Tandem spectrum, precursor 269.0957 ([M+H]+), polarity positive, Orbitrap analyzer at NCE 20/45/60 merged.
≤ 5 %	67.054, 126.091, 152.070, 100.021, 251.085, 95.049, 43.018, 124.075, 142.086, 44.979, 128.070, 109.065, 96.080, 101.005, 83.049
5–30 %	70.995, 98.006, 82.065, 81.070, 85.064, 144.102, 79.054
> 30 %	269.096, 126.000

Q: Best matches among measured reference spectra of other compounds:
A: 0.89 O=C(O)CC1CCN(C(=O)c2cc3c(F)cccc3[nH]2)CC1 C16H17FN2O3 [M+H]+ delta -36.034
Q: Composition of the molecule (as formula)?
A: C12H16N2O3S
Q: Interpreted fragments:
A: 126.000 C5H4NOS+, 98.006 C4H4NS+, 82.065 C5H8N+
Q: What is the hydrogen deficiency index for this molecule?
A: 6
Q: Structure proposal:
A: Cc1ncsc1C(=O)N1CCC(CC(=O)O)CC1
